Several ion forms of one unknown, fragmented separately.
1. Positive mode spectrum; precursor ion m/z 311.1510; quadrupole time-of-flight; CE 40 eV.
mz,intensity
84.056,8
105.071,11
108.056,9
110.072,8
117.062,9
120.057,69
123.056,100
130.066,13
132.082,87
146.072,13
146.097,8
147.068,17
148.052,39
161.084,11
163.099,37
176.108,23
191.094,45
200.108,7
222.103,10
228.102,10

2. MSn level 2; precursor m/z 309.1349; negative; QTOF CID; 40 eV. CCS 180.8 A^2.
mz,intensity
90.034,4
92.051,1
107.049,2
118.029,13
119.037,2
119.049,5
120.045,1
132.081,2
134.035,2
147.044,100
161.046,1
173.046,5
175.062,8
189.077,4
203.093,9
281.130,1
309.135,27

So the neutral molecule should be 310.1437 from 311.1510 as [M+H]+; 310.1422 from 309.1349 as [M-H]-.
{"formula": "C17H18N4O2", "fragments": "from the [M-H]- precursor, 203.093 C10H11N4O-, 189.077 C9H9N4O-, 175.062 C8H7N4O-, 173.046 C8H5N4O-, 119.049 C8H7O-", "smiles": "c1(C2CN(Cc3cc(=O)n4nccc4[nH]3)CCO2)ccccc1"}
